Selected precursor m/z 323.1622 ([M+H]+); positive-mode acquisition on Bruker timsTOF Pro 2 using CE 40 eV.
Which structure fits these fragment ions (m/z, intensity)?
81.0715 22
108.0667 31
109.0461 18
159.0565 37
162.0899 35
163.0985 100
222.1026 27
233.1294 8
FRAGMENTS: 163.0985 C8H11N4+; 159.0565 C9H7N2O+; 108.0667 C6H8N2+
FORMULA: C17H18N6O
GROUPS: amide; aniline nitrogen; pyridine; imidazole
NAME: N-methyl-6-{5-methylimidazo[1,2-a]pyridine-2-carbonyl}-5H,6H,7H,8H-pyrido[4,3-c]pyridazin-3-amine
SMILES: CNc1cc2c(nn1)CCN(C(=O)c1cn3c(C)cccc3n1)C2
